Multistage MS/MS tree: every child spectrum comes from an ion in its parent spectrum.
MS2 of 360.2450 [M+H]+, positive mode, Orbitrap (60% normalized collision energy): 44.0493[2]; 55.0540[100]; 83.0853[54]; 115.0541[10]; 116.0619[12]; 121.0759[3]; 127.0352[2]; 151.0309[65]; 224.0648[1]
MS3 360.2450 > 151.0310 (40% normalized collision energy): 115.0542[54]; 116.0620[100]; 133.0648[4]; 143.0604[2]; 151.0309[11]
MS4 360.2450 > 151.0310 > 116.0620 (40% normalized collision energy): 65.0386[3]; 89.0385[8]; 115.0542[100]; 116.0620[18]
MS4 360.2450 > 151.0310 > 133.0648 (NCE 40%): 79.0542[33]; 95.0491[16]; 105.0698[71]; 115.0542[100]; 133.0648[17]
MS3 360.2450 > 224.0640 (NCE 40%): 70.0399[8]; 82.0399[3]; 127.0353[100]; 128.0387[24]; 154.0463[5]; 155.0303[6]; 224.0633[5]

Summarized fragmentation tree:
C23H35ClN+ -(C14H27N)-> C9H8Cl+ -(Cl)-> C9H8+
formula	C23H34ClN
smiles	CCN(CC=Cc1ccc(C2CCCCC2)c(Cl)c1)C1CCCCC1
